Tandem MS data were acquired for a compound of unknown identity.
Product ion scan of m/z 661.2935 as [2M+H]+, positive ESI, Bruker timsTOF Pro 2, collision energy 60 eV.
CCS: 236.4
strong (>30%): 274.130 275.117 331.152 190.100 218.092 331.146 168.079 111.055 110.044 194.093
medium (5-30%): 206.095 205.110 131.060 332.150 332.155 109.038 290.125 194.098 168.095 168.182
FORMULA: C15H18N6O3
SMILES: Cc1noc(C2CCCN(c3c(C#N)c(=O)n(C)c(=O)n3C)C2)n1
